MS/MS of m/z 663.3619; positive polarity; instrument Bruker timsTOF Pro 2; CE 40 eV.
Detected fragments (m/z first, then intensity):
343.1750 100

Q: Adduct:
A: [2M+Na]+
Q: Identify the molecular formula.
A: C16H24N4O3
Q: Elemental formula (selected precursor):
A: C32H48N8NaO6+
Q: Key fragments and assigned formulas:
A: 343.1750 C16H24N4NaO3+
